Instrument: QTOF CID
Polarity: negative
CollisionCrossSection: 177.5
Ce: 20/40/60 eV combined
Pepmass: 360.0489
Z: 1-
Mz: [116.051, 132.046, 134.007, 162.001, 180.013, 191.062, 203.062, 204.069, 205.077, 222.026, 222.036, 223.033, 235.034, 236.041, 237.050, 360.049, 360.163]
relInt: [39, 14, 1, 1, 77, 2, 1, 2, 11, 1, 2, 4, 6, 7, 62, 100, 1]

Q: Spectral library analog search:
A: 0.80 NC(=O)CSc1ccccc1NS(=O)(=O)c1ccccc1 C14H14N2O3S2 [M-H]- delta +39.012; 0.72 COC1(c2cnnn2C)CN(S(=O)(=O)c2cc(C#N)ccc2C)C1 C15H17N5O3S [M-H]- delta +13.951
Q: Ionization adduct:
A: [M-H]-
Q: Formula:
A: C16H15N3O3S2
Q: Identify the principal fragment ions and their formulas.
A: 223.033 C13H7N2S-, 180.013 C8H6NO2S-, 116.051 C8H6N-
Q: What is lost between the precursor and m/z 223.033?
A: C3H7NO3S
Q: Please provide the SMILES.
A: NC(=O)CSc1ccccc1NS(=O)(=O)c1ccc(C#N)cc1C
